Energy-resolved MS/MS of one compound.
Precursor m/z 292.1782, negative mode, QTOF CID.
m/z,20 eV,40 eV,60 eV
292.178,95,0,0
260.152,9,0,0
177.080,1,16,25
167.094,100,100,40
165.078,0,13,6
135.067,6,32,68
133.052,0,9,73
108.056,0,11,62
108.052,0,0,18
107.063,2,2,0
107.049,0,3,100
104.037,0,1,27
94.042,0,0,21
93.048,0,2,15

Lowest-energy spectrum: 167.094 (C7H11N4O-) on top. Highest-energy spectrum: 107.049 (C7H7O-) on top.
Question: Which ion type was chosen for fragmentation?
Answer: [M-H]-
Question: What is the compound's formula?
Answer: C14H23N5O2
Question: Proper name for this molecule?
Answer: 2-[cyclopropyl(ethyl)amino]-1-[(3S,4S)-3-methoxy-4-(1H-1,2,3-triazol-4-yl)pyrrolidin-1-yl]ethan-1-one
Question: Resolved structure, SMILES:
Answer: CCN(CC(=O)N1CC(OC)C(c2c[nH]nn2)C1)C1CC1
